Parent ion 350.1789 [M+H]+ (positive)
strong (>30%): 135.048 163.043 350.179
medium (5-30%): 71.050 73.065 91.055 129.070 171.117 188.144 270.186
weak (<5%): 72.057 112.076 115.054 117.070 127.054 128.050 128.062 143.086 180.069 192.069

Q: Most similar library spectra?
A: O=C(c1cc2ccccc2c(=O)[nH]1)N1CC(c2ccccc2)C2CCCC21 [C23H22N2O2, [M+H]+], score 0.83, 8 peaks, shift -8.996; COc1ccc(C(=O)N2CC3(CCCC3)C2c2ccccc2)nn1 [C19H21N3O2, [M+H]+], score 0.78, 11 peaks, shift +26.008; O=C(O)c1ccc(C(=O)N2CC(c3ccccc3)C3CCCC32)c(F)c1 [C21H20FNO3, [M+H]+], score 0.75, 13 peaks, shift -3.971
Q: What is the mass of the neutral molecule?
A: 349.1712
Q: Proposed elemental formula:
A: C19H27NO3S
Q: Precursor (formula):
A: C19H28NO3S+
Q: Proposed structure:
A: CC(C)(CS(C)(=O)=O)C(=O)N1CC(c2ccccc2)C2(CCC2)C1
Q: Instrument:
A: Bruker timsTOF Pro 2
Q: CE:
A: 20/40/60 eV combined
Q: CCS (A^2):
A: 183.1
